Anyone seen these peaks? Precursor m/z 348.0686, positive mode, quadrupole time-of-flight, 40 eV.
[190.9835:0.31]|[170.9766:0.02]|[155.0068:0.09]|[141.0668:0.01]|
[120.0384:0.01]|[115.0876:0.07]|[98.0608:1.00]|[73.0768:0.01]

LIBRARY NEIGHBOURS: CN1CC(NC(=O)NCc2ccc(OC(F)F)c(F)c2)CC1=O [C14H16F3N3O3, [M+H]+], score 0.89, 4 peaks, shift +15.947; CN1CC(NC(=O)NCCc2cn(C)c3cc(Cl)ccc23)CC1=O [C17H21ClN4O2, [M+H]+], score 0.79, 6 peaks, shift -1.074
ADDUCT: [M+H]+
CANDIDATE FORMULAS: C14H14N5O2PS (+2.1 ppm), C14H16Cl2FN3O2 (+2.8 ppm), C11H13F4NO7 (-4.3 ppm), C12H17F4NO2S2 (-6.8 ppm); 101 CHNOPSFCl formulas within 10 ppm
FORMULA: C14H16Cl2FN3O2
FRAGMENTS: 190.9835 C8H6Cl2F+, 155.0068 C8H5ClF+, 115.0876 C5H11N2O+, 98.0608 C5H8NO+
SMILES: c1(F)cc(C(C)NC(=O)NC2CC(=O)N(C)C2)c(Cl)cc1Cl
